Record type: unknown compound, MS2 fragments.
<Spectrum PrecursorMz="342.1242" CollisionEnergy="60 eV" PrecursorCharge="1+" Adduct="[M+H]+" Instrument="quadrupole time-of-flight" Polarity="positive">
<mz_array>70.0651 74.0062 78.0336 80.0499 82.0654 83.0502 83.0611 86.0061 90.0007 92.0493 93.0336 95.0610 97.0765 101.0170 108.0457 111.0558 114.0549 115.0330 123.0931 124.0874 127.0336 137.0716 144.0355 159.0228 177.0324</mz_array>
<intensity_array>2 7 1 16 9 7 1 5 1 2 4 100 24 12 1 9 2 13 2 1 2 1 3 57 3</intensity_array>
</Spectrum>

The [M+H]+ assignment implies a neutral mass of 342.1242 - 1.0073 = 341.1169 Da.
Taking C13H19N5O4S from the 64 candidates at 10 ppm (+3.4 ppm error, RDBE 7).
Main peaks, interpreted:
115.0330 C4H7N2S+, loss of C9H13N3O4
111.0558 C5H7N2O+, loss of C8H13N3O3S
101.0170 C3H5N2S+, loss of C10H15N3O4
97.0765 C5H9N2+, loss of C8H11N3O4S
95.0610 C5H7N2+, loss of C8H13N3O4S
83.0502 C5H7O+, loss of C8H13N5O3S
82.0654 C5H8N+, loss of C8H12N4O4S
80.0499 C5H6N+, loss of C8H14N4O4S
74.0062 C2H4NS+, loss of C11H16N4O4
Suggested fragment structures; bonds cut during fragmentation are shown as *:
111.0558 *CC(*)c1nc(C)no1
97.0765 *c1cn(C)c(C)n1
95.0610 *c1cn(C)c(C)n1
83.0502 *CC1CCC(*)O1
Verdict: 1,2-dimethyl-N-{[(2R,5S)-5-(3-methyl-1,2,4-oxadiazol-5-yl)oxolan-2-yl]methyl}-1H-imidazole-4-sulfonamide, formula C13H19N5O4S, SMILES Cc1noc(C2CCC(CNS(=O)(=O)c3cn(C)c(C)n3)O2)n1.
